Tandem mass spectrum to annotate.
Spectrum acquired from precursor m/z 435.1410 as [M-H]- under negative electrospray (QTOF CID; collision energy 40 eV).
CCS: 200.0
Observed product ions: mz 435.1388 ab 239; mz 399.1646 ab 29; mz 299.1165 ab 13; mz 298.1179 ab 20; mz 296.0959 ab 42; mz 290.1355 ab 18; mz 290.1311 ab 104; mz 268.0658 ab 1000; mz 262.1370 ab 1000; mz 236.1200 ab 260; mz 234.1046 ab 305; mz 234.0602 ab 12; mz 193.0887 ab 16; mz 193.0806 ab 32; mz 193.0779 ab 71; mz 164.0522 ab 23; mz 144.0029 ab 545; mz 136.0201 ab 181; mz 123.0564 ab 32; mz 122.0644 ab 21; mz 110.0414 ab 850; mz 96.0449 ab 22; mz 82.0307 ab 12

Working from [M-H]-: M = 435.1410 + 1.0073 = 436.1483 Da.
Of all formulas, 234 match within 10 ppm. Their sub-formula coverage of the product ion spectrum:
C16H20F4N6O4 +0.1 ppm, 99%
C22H21FN6OS +0.3 ppm, 99%
C21H23ClF2N4O2 +1.2 ppm, 100%
C21H28N2O4S2 -1.8 ppm, 99%
m/z 399.1646 is explained by C21H23ClF2N4O2 as C21H21F2N4O2-; no subformula of C16H20F4N6O4 matches it.
The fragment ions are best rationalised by C21H23ClF2N4O2 (delta +1.2 ppm, RDBE 11).
How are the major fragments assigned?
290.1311 C15H17FN3O2-, loss of C6H5ClFN
268.0658 C12H12ClFN3O-, loss of C9H10FNO
236.1200 C12H15FN3O-, loss of C9H7ClFNO
234.1046 C12H13FN3O-, loss of C9H9ClFNO
193.0779 C10H10FN2O-, loss of C11H12ClFN2O
136.0201 C7H3FNO-, loss of C14H19ClFN3O
123.0564 C6H7N2O-, loss of C15H15ClF2N2O
110.0414 C6H5FN-, loss of C15H17ClFN3O2
Fragment-to-structure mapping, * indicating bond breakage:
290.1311 *C(=O)C(C)N1CCN(CC(=O)Nc2cccc(F)c2)CC1
268.0658 *C(C(=O)Nc1ccc(F)cc1Cl)N1CCN(*)CC1
236.1200 *N1CCN(CC(=O)Nc2cccc(F)c2)CC1
234.1046 *N1CCN(CC(=O)Nc2cccc(F)c2)CC1
All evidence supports C21H23ClF2N4O2 with the connectivity CC(C(=O)Nc1ccc(F)cc1Cl)N1CCN(CC(=O)Nc2cccc(F)c2)CC1.
